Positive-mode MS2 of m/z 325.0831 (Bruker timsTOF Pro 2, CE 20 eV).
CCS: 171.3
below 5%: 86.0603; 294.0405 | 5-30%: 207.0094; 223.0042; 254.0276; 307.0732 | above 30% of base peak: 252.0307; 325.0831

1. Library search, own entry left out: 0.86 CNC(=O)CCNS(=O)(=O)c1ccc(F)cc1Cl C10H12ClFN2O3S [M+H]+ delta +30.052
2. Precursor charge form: [M+H]+
3. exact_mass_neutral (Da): 324.0755
4. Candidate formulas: C12H15F3N2O3S (+0.9 ppm), C9H14ClF5N4O (-5.6 ppm), C10H19ClF2O7 (-9.0 ppm); 86 CHNOPSFCl formulas within 10 ppm
5. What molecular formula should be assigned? C12H15F3N2O3S
6. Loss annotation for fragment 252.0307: C3H7NO
7. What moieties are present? amide; sulfonamide; benzene ring; trifluoromethyl
8. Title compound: N-methyl-3-[4-(2,2,2-trifluoroethyl)benzenesulfonamido]propanamide
9. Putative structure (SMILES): CNC(=O)CCNS(=O)(=O)c1ccc(CC(F)(F)F)cc1
